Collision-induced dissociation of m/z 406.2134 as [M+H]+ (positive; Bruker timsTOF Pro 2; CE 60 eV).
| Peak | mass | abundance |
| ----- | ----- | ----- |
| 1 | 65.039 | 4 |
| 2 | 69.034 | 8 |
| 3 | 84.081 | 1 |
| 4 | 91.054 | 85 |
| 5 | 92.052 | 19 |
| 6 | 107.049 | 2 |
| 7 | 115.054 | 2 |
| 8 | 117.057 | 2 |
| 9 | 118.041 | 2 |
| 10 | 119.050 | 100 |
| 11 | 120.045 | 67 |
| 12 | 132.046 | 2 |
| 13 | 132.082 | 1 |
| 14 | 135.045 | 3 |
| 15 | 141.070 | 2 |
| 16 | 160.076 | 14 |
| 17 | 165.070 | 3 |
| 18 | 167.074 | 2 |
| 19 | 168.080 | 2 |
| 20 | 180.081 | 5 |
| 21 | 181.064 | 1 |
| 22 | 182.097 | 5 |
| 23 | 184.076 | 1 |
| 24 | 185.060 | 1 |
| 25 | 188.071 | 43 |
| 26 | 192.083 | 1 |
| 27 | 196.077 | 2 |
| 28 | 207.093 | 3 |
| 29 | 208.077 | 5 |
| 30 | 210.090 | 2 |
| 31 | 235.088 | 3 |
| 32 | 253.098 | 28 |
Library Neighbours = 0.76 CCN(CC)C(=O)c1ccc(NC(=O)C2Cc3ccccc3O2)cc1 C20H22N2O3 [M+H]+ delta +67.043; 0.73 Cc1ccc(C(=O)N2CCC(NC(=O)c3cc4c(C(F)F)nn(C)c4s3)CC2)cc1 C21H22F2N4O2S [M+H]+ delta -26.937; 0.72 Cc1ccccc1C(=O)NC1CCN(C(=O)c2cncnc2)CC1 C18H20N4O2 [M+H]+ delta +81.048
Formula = C24H27N3O3
Groups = amide; benzene ring; piperidine
Smiles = C(=O)(c1cccc(CNC(=O)c2cccc(NC(=O)C3CC3)c2)c1)N1CCCCC1
